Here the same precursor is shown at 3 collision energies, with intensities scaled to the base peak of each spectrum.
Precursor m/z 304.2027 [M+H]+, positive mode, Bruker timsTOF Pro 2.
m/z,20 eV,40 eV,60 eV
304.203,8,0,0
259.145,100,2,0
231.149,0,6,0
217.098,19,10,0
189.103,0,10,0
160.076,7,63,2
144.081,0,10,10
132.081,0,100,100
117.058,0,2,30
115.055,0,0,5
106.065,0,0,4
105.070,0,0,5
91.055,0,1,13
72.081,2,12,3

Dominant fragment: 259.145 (C15H19N2O2+) at low energy, 132.081 (C9H10N+) at high energy.
FRAGMENTS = 259.145 C15H19N2O2+, 217.098 C12H13N2O2+, 160.076 C10H10NO+, 144.081 C10H10N+, 132.081 C9H10N+, 117.058 C8H7N+, 91.055 C7H7+, 72.081 C4H10N+
FORMULA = C17H25N3O2
SMILES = N(c1ccccc1CC(=O)N(C)C)C1CCN(C(C)C)C1=O
NAME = N,N-dimethyl-2-(2-{[2-oxo-1-(propan-2-yl)pyrrolidin-3-yl]amino}phenyl)acetamide
